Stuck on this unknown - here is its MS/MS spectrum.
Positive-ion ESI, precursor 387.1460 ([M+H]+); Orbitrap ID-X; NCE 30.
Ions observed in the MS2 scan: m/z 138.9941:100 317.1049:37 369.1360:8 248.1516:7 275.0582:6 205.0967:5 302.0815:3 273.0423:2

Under [M+H]+, neutral M equals 387.1460 - 1.0073 = 386.1387 Da.
Of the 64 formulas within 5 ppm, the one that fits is C21H23ClN2O3 (-2.6 ppm, RDBE 11).
Proposed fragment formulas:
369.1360 C21H22ClN2O2+, loss of water (H2O)
317.1049 C17H18ClN2O2+, loss of C4H6O
275.0582 C14H12ClN2O2+, loss of C7H12O
248.1516 C14H20N2O2+, loss of C7H4ClO
205.0967 C11H13N2O2+, loss of C10H11ClO
138.9941 C7H4ClO+, loss of C14H20N2O2
Possible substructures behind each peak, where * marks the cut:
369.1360 *CC(C)(C)C(=O)N(CCC)c1cc(NC(=O)c2ccc(Cl)cc2)ccc1*
317.1049 *COc1ccc(NC(=O)c2ccc(Cl)cc2)cc1N(*)CCC
248.1516 *Nc1ccc2c(c1)N(CCC)C(=O)C(C)(C)CO2
205.0967 *Nc1ccc2c(c1)N(*)C(=O)C(C)(C)CO2
The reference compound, N1(CCC)C(=O)C(C)(C)COc2ccc(NC(=O)c3ccc(Cl)cc3)cc21, has the formula C21H23ClN2O3.
